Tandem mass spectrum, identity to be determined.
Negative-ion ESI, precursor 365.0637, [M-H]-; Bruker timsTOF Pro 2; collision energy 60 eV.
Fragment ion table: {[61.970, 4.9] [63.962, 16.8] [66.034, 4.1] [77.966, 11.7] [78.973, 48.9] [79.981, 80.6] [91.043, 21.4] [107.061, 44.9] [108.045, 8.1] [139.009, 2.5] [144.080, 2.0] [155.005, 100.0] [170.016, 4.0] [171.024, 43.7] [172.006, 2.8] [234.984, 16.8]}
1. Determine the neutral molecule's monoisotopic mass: 366.0708
2. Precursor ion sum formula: C16H17N2O4S2-
3. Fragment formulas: 155.005 C6H5NO2S-; 79.981 H2NO2S-; 78.973 HNO2S-
4. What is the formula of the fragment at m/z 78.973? HNO2S-
5. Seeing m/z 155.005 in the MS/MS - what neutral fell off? C10H12NO2S
6. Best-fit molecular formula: C16H18N2O4S2
7. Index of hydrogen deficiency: 9
8. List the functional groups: sulfonamide; benzene ring
9. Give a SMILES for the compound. Cc1ccc2c(c1)CCC2NS(=O)(=O)c1cccc(S(N)(=O)=O)c1
10. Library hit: N1-(5-methyl-2,3-dihydro-1H-inden-1-yl)benzene-1,3-disulfonamide
